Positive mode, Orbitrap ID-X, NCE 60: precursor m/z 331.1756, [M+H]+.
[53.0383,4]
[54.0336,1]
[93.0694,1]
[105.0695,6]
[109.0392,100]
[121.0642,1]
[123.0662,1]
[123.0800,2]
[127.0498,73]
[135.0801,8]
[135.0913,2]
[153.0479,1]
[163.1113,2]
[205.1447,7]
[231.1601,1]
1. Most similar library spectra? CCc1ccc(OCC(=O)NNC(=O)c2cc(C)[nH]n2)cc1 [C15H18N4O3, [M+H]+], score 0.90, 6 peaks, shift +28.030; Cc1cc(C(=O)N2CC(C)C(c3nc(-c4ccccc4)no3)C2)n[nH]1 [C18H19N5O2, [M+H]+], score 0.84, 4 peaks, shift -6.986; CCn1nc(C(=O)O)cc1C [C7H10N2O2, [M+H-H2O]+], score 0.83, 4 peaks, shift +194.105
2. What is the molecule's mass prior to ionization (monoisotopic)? 330.1692
3. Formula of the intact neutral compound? C17H22N4O3
4. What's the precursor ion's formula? C17H23N4O3+
5. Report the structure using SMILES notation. Cc1ccc(C(C)C)c(OCC(=O)NNC(=O)c2cc(C)[nH]n2)c1
